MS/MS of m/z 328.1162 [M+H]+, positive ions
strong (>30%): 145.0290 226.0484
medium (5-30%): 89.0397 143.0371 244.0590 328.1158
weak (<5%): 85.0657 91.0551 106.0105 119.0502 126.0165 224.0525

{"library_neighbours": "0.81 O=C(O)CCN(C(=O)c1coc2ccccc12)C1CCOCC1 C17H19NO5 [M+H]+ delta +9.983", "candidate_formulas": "C8H19Cl2N9O (-0.1 ppm), C11H19F6NOS (-0.7 ppm), C16H16F3NO3 (+2.1 ppm), C11H17ClF3N5O (+4.7 ppm), C14H13F4N5 (-5.5 ppm); 54 CHNOPSFCl formulas within 10 ppm", "formula": "C16H16F3NO3", "groups": "amide, benzene ring, furan, trifluoromethyl", "smiles": "O=C(c1cc2ccccc2o1)N(CC(F)(F)F)C1CCCOC1", "instrument": "Bruker timsTOF Pro 2", "collision_energy": "40 eV", "ccs": "166.3"}
